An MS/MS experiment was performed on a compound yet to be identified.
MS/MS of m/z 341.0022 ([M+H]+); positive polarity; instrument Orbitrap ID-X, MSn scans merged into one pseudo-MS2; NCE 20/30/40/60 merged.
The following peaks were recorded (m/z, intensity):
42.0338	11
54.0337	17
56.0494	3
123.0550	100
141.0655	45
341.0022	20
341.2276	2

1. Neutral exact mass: 339.9952
2. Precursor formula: C13H11Cl2N4OS+
3. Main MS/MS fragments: 123.0550 C6H7N2O+
4. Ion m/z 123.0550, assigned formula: C6H7N2O+
5. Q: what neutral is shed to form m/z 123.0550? C7H4Cl2N2S
6. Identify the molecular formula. C13H10Cl2N4OS
7. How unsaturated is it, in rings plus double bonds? 10
8. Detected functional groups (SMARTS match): amide, benzene ring, pyrazole, thiazole, aryl chloride
9. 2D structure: Cc1cc(C(=O)Nc2nc3c(Cl)c(Cl)ccc3s2)nn1C
